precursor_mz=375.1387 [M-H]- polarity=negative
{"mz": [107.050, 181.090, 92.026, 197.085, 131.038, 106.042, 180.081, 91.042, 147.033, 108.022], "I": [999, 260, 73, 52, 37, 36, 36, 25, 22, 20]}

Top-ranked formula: C19H24N2O4S. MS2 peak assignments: 131.038 C8H5NO-, 107.050 C7H7O-, 92.026 C6H4O-. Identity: N-{4-[methyl(propan-2-yl)sulfamoyl]phenyl}-2-(3-methylphenoxy)acetamide. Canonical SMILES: Cc1cccc(OCC(=O)Nc2ccc(S(=O)(=O)N(C)C(C)C)cc2)c1. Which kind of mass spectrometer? Bruker timsTOF Pro 2. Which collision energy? 60 eV. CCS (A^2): 208.2.
